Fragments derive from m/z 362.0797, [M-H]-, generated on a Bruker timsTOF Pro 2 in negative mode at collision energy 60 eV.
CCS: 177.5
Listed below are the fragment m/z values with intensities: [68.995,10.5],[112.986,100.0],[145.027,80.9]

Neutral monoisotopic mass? 363.0864. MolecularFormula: C14H16F3N3O3S. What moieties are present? sulfone, alcohol, benzene ring, trifluoromethyl. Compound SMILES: C(F)(F)(F)c1ccccc1CS(=O)(=O)c1nnc(CO)n1CCC.
